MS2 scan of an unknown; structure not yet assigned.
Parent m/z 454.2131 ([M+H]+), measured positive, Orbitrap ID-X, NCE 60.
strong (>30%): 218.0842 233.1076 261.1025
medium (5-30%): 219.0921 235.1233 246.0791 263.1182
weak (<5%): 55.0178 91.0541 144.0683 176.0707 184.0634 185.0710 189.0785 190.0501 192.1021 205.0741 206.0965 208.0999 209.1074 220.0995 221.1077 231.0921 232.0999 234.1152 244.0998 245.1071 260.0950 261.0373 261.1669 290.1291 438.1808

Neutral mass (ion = [M+H]+): 454.2131 - 1.0073 = 453.2058 Da.
The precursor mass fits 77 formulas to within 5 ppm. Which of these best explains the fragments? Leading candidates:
C21H27N9OS -0.2 ppm, 97%
C21H32F4NO3P +0.5 ppm, 94%
C25H28FN3O4 -1.2 ppm, 99%
C28H27N3O3 +1.3 ppm, 99%
C18H33F5NO4P -2.0 ppm, 90%
Coverage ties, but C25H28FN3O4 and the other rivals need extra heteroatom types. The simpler C28H27N3O3 is right (+1.3 ppm; RDBE 17).
How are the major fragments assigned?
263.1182 C17H15N2O+, loss of C11H13NO2
261.1025 C17H13N2O+, loss of C11H15NO2
235.1233 C16H15N2+, loss of C12H13NO3
233.1076 C16H13N2+, loss of C12H15NO3
218.0842 C15H10N2+, loss of C13H18NO3
Record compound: SIS3 free base [C28H27N3O3] c1cccc(-c2c(C=CC(=O)N3CCc4cc(OC)c(OC)cc4C3)c3cccnc3n2C)c1
